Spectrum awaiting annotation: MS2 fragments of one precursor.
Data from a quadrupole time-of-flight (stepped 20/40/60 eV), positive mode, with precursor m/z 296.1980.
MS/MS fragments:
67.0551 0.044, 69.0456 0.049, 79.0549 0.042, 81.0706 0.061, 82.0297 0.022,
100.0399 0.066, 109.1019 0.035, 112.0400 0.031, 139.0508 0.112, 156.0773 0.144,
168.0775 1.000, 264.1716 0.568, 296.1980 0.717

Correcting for [M+H]+, the parent compound comes out at 296.1980 - 1.0073 = 295.1907 Da.
10 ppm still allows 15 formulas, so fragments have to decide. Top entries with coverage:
C8H25N9OS +1.5 ppm, 81%
C15H25N3O3 +3.8 ppm, 100%
C10H26ClN7O +6.7 ppm, 84%
C9H26N7O2P +7.3 ppm, 38%
C15H25N3O3 (+3.8 ppm, RDBE 5) gives the best fit to the product ions.
Peak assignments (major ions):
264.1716 C14H22N3O2+, loss of methanol (CH4O)
168.0775 C7H10N3O2+, loss of C8H16O
156.0773 C6H10N3O2+, loss of C9H16O
139.0508 C6H7N2O2+, loss of C9H19NO
81.0706 C6H9+, loss of C9H17N3O3
Likely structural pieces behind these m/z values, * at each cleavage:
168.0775 *CNc1nc(OC)cc(OC)n1
156.0773 *Nc1nc(OC)cc(OC)n1
139.0508 *c1nc(OC)cc(OC)n1
81.0706 *C1CCC(*)CC1
The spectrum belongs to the C15H25N3O3 compound COc1cc(OC)nc(NCCC2CCC(OC)CC2)n1.
